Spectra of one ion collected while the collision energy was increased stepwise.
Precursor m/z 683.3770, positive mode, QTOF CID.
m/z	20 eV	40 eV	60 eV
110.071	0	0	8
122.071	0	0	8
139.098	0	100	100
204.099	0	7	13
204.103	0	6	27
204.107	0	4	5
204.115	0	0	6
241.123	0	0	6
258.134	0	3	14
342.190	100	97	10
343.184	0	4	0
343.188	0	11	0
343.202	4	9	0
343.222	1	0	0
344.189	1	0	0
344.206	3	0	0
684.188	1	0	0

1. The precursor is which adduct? [2M+H]+
2. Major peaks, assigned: 258.134 C13H16N5O+, 204.103 C12H14NO2+, 139.098 C6H11N4+
3. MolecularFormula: C18H23N5O2
4. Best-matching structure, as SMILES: CC(C)(C)C(=O)Nc1ccccc1C(=O)NCc1nncn1C1CC1
